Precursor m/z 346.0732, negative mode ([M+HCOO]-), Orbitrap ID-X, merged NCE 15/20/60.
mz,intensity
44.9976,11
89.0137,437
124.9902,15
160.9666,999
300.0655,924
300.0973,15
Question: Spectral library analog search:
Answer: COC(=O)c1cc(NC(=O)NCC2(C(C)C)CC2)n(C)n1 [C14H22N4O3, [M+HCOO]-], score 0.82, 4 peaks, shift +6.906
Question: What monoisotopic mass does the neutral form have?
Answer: 301.0749
Question: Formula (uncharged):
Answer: C13H17Cl2N3O
Question: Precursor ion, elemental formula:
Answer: C14H18Cl2N3O3-
Question: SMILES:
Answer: O=C(Nc1cc(Cl)nc(Cl)c1)NC1CCCCCC1
